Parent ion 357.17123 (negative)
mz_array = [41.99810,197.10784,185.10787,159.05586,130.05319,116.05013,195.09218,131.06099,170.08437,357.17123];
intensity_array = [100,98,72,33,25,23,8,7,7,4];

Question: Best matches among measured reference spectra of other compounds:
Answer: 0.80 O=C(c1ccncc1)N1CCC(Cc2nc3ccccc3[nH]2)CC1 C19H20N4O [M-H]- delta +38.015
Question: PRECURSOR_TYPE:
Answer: [M-H]-
Question: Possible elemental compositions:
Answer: C9H27ClN10OS (+1.8 ppm), C22H22N4O (-2.4 ppm), C11H27FN6O4S (-3.8 ppm), C14H29ClF2N4S (+4.3 ppm), C16H26F4O4 (+5.0 ppm); 28 CHNOPSFCl formulas within 5 ppm
Question: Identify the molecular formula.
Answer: C22H22N4O
Question: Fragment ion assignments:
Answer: 197.10784 C13H13N2-, 185.10787 C12H13N2-, 41.99810 CNO-
Question: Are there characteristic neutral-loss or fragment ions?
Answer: 41.99810 = cyanate
Question: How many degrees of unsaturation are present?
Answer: 14
Question: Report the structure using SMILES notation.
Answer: Cc1cc(C#N)ccc1C(=O)N1CCC(Cc2nc3ccccc3[nH]2)CC1
Question: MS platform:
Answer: Orbitrap ID-X
Question: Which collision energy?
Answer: NCE 45%
